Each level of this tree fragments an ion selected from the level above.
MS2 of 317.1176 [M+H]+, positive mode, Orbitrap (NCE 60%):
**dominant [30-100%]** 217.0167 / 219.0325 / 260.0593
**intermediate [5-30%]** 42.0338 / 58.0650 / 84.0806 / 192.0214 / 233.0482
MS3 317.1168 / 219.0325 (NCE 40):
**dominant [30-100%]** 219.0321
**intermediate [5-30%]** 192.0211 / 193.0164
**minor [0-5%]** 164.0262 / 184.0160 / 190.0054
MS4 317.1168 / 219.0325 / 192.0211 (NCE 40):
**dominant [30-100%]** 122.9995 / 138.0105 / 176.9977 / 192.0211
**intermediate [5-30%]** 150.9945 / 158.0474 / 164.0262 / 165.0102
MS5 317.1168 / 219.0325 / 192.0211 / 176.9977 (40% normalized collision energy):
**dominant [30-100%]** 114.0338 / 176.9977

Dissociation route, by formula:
C16H18ClN4O+, minus C5H10N2 gives C11H8ClN2O+, minus CHN gives C10H7ClNO+, minus CH3 gives C9H4ClNO+
Q: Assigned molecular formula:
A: C16H17ClN4O
Q: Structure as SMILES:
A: Cc1nc(N2CCN(C)CC2)c2oc3ccc(Cl)cc3c2n1
Q: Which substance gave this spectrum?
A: H4 Receptor antagonist 1
